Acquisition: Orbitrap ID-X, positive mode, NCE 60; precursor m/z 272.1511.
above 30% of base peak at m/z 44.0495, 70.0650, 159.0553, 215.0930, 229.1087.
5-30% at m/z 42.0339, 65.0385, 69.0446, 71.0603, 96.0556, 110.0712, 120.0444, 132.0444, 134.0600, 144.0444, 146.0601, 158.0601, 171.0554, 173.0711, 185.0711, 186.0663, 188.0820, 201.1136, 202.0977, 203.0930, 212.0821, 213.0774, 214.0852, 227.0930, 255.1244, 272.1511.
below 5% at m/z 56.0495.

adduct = [M+H]+
formula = C14H17N5O
groups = phenol, secondary amine, benzene ring, piperazine
smiles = C1CNCCN1c1cc(-c2ccccc2O)nnc1N
name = SMARCA-BD ligand 1 for Protac
